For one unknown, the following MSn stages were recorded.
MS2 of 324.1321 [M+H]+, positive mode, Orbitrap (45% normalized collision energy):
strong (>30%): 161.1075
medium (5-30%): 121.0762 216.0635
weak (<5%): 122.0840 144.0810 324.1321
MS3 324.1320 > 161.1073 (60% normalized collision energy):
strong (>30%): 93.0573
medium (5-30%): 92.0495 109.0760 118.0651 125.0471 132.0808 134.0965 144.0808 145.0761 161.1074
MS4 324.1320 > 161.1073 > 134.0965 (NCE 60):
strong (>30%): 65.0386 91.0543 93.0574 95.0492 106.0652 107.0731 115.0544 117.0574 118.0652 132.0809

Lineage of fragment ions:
C16H17F3N3O+ -(C6H4F3NO)-> C10H13N2+ -(CHN)-> C9H12N+
1. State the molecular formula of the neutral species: C16H16F3N3O
2. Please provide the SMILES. Cc1cc(N2CCC(Oc3ccc(C(F)(F)F)cn3)C2)ccn1
